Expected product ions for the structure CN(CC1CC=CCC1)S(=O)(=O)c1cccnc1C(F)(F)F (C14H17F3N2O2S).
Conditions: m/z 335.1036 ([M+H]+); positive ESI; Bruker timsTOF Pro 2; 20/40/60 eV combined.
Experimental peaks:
Major, > 30 % at m/z 124.1130 [C8H14N+], 128.0316, 335.1042 [C14H18F3N2O2S+].
Moderate, 5–30 % at m/z 70.0656 [C4H8N+], 95.0864 [C7H11+], 101.0206, 148.0376 [C6H5F3N+], 211.9991 [C6H5F3NO2S+].
